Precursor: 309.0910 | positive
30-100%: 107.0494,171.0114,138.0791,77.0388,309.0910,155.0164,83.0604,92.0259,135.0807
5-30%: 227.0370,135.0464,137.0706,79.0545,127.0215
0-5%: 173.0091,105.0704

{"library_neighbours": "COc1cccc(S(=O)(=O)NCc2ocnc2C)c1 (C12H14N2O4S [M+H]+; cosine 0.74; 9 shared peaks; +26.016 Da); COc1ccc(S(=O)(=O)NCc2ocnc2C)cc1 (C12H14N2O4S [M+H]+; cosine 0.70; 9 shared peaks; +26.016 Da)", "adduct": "[M+H]+", "neutral_mass": "308.0831", "candidate_formulas": "C14H16N2O4S (+2.1 ppm), C12H18FO6P (+4.0 ppm), C8H17N6O3PS (+5.4 ppm); 62 CHNOPSFCl formulas within 10 ppm", "formula": "C14H16N2O4S", "diagnostic_ions": "77.0388 = phenyl", "groups": "sulfone, methoxy, benzene ring", "smiles": "COc1cccc(S(=O)(=O)C(C)c2nc(C3CC3)no2)c1", "name": "3-cyclopropyl-5-[1-(3-methoxybenzenesulfonyl)ethyl]-1,2,4-oxadiazole", "instrument": "Bruker timsTOF Pro 2", "collision_energy": "20/40/60 eV combined", "ccs": "168.7"}
